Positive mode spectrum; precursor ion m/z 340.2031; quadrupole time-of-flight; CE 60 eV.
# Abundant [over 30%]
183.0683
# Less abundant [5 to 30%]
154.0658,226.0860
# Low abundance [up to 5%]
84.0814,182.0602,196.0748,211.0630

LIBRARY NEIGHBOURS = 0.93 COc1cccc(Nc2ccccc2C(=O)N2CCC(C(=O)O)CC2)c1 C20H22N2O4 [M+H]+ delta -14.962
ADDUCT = [M+H]+
NEUTRAL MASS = 339.1947
FORMULA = C20H25N3O2
FRAGMENTS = 226.0860 C14H12NO2+; 183.0683 C12H9NO+; 154.0658 C11H8N+
NAME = N-(3-methoxyphenyl)-2-{3-[(methylamino)methyl]pyrrolidine-1-carbonyl}aniline
SMILES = CNCC1CCN(C(=O)c2ccccc2Nc2cccc(OC)c2)C1
